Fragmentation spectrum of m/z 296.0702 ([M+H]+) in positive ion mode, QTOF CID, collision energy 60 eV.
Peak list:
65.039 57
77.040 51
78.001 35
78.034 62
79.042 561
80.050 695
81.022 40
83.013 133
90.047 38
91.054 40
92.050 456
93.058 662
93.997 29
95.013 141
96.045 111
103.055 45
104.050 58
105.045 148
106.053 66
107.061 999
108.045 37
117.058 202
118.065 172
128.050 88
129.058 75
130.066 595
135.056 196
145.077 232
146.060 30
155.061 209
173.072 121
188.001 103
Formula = C12H13N3O4S
Smiles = CNS(=O)(=O)c1cc(C(=O)NCc2cccnc2)co1
Name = 5-(methylsulfamoyl)-N-[(pyridin-3-yl)methyl]furan-3-carboxamide
